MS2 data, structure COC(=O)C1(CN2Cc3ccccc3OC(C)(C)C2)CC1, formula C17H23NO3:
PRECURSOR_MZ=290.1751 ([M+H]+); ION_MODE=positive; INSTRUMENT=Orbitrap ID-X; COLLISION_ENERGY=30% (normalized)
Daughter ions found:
mz: 55.0542, int: 2.8 C4H7+ / mz: 72.0808, int: 3.5 C4H10N+ / mz: 83.0490, int: 24.4 C5H7O+ / mz: 107.0490, int: 16.2 C7H7O+ / mz: 113.0597, int: 6.0 C6H9O2+ / mz: 152.1069, int: 17.0 C9H14NO+ / mz: 161.0960, int: 4.9 C11H13O+ / mz: 182.1179, int: 2.6 C10H16NO2+ / mz: 183.1254, int: 4.6 C10H17NO2+ / mz: 184.1333, int: 100.0 C10H18NO2+ / mz: 290.1754, int: 22.3 C17H24NO3+
